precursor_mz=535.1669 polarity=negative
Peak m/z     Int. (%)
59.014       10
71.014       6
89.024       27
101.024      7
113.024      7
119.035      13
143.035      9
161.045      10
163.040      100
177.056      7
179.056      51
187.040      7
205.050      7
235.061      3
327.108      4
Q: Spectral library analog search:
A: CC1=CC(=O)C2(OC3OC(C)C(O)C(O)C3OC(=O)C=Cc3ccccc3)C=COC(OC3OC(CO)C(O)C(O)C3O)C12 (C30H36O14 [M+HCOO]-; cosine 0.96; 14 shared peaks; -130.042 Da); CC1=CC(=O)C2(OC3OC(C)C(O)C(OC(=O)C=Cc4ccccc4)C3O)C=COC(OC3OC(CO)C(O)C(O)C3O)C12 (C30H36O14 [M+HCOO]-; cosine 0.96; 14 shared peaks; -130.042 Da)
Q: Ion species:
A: [M+HCOO]-
Q: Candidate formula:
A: C21H30O13
Q: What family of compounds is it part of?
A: Prenol lipids / Terpene glycosides
Q: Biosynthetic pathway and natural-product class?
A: Terpenoids / Monoterpenoids
Q: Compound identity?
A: Teucardoside
Q: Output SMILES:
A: CC1=CC(=O)C2(OC3OC(C)C(O)C(O)C3O)C=COC(OC3OC(CO)C(O)C(O)C3O)C12
Q: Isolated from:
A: Teucrium polium, Teucrium hircanicum, Teucrium yemense
Q: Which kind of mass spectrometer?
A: Orbitrap ID-X
Q: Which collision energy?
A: 20% (normalized)
